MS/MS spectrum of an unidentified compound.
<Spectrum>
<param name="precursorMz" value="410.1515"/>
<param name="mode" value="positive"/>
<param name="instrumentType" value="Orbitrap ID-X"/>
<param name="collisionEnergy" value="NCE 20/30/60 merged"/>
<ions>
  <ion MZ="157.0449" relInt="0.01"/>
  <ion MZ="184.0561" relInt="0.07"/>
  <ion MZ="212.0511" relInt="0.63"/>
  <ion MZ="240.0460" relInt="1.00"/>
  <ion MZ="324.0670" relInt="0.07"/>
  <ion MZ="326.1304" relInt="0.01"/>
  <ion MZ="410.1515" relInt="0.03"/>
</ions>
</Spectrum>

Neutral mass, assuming [M+H]+: 410.1515 - 1.0073 = 409.1442 Da.
The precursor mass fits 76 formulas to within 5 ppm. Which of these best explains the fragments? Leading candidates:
C15H20FN9O2S -0.6 ppm, 100%
C13H23N5O10 -0.7 ppm, 100%
C13H22F2N7O4P +0.8 ppm, 100%
C22H20FN3O4 +1.1 ppm, 100%
Fragment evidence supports C22H20FN3O4 and C13H23N5O10 equally; accepted formula C22H20FN3O4 at +1.1 ppm with RDBE 14.
Working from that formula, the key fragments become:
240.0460 C14H7FNO2+, loss of C8H14N2O2
212.0511 C13H7FNO+, loss of C9H14N2O3
184.0561 C12H7FN+, loss of C10H14N2O4
Observed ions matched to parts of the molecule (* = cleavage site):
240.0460 *C(=O)c1ccc(-c2nc3ccc(F)cc3o2)cc1
212.0511 *c1ccc(-c2nc3ccc(F)cc3o2)cc1
Record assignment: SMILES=O=C(c1ccc(-c2nc3ccc(F)cc3o2)cc1)N1CCN(C(=O)C2(O)CC2)CC1; formula=C22H20FN3O4
